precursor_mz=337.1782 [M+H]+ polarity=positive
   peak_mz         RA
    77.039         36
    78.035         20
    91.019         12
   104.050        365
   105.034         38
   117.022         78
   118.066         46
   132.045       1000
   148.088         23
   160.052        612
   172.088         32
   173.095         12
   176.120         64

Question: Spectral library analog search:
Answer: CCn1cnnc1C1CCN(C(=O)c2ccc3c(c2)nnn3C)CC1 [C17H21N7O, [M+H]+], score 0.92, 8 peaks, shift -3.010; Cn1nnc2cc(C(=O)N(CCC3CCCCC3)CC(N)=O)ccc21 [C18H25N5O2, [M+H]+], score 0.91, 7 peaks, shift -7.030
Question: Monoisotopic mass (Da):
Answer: 336.1699
Question: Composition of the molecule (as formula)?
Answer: C18H20N6O
Question: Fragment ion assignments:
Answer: 176.120 C10H14N3+; 160.052 C8H6N3O+; 104.050 C7H6N+
Question: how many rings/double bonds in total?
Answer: 12
Question: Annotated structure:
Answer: Cn1nnc2cc(C(=O)Nc3cccnc3N3CCCCC3)ccc21
Question: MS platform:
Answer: Bruker timsTOF Pro 2
Question: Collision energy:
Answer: 40 eV
Question: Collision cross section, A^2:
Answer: 185.4
